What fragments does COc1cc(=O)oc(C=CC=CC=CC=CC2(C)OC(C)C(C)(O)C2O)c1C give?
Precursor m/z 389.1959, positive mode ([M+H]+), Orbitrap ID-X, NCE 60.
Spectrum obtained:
strong (>30%): 43.018 [C2H3O+] 83.049 [C5H7O+] 91.054 [C7H7+]
medium (5-30%): 71.049 [C4H7O+] 79.054 [C6H7+] 93.070 [C7H9+] 95.049 [C6H7O+] 105.070 [C8H9+] 115.054 [C9H7+] 117.070 [C9H9+] 119.085 [C9H11+] 123.080 [C8H11O+] 125.023 [C6H5O3+] 128.062 [C10H8+] 129.070 [C10H9+] 139.039 [C7H7O3+] 151.075 [C9H11O2+] 165.054 [C9H9O3+] 167.070 [C9H11O3+] 191.070 [C11H11O3+]
